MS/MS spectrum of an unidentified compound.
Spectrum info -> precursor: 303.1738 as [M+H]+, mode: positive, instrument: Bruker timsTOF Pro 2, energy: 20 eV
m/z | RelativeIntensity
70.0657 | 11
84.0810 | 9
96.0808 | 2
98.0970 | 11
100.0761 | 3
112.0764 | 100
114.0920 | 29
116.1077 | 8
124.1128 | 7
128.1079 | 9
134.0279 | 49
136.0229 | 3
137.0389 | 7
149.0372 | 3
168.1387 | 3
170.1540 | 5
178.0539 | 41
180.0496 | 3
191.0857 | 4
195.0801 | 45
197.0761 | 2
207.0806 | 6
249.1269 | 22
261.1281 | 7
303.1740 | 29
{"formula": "C14H26N2O3S", "smiles": "CC1CN(S(=O)(=O)N(CC2CC2)CC2CC2)C(C)CO1"}
